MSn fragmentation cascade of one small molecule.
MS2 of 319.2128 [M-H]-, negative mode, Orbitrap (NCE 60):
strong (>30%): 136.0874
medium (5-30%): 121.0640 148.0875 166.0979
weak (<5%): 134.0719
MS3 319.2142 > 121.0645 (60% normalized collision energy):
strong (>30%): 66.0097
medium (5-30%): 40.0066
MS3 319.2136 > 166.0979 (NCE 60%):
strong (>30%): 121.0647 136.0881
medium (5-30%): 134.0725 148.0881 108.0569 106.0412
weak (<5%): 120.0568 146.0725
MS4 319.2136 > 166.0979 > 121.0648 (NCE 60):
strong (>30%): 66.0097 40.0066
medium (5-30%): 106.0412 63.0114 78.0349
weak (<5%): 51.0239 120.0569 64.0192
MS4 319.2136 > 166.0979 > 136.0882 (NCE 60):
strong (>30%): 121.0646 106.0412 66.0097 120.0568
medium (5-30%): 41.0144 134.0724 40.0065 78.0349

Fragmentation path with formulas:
C17H27N4O2- -(C11H20NO2)-> C6H7N3-
C17H27N4O2- -(C9H15NO)-> C8H12N3O- -(C2H5O)-> C6H7N3-
C17H27N4O2- -(C9H15NO)-> C8H12N3O- -(CH2O)-> C7H10N3-
FORMULA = C17H28N4O2
NAME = N-(3-cyclopentylpropyl)-2-[5-(oxan-4-yl)-4H-1,2,4-triazol-3-yl]acetamide
SMILES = C1(c2n[nH]c(CC(=O)NCCCC3CCCC3)n2)CCOCC1
